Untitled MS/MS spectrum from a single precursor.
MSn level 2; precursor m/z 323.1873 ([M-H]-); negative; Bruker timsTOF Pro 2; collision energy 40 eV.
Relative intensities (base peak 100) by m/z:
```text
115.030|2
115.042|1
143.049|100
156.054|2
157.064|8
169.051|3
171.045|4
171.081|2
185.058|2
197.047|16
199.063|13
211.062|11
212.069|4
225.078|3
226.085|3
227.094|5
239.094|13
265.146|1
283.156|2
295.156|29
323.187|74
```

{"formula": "C19H24N4O", "smiles": "O=C(c1cccc(-c2ncn[nH]2)c1)N(CC1CCCCC1)C1CC1"}
